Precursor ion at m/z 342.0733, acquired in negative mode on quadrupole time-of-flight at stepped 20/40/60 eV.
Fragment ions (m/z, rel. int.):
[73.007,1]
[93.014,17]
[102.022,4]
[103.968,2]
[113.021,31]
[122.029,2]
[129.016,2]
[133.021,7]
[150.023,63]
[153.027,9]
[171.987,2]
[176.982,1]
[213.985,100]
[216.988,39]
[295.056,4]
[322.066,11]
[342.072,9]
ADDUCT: [M-H]-
NEUTRAL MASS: 343.0802
PRECURSOR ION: C14H14F2N3O3S-
FRAGMENTS: 322.066 C14H13FN3O3S-; 295.056 C13H12FN2O3S-; 113.021 C6H3F2-; 93.014 C6H2F-
NEUTRAL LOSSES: FH (hydrogen fluoride) to 322.066
FORMULA: C14H15F2N3O3S
RDBE: 8
GROUPS: aniline nitrogen, sulfonamide, benzene ring, aryl fluoride
SMILES: O=S(=O)(Nc1nnc(CC2CCCC2)o1)c1c(F)cccc1F
